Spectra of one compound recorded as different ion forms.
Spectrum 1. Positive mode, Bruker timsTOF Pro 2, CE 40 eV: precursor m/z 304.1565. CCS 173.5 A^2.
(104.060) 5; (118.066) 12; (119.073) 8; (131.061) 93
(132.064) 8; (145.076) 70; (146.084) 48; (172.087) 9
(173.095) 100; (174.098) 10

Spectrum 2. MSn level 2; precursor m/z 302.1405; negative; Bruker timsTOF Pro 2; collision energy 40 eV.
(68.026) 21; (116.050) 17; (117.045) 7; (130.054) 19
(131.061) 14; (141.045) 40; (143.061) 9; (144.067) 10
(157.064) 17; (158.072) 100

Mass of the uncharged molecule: 303.1492 from 304.1565 as [M+H]+, 303.1478 from 302.1405 as [M-H]-.
{"formula": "C18H17N5", "fragments": "from the [M-H]- precursor, 158.072 C9H8N3-; 141.045 C9H5N2-; 130.054 C8H6N2-; 116.050 C8H6N-; 68.026 C2H2N3-", "smiles": "Cc1cc(CNc2cccc(C#N)c2C)ccc1-n1cncn1"}
